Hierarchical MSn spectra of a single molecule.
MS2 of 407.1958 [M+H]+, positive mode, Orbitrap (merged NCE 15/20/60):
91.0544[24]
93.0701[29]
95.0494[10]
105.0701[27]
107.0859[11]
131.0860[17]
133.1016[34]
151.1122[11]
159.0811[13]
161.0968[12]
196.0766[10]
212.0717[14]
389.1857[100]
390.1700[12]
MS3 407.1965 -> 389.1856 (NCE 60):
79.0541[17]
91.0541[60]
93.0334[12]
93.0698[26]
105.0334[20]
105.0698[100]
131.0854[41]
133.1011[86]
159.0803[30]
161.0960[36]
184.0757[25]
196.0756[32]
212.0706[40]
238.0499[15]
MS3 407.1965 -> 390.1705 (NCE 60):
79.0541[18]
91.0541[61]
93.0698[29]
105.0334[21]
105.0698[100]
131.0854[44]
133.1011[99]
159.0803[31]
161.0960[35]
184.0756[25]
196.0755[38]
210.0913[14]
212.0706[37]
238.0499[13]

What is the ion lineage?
C24H27N2O4+ -(H2O)-> C24H25N2O3+
C24H27N2O4+ -(H3N)-> C24H24NO4+
formula	C24H26N2O4
smiles	C12(O)CC3CC(C1)CC(C(=O)Nc1ccc(Oc4cccc(C(N)=O)c4)cc1)(C3)C2
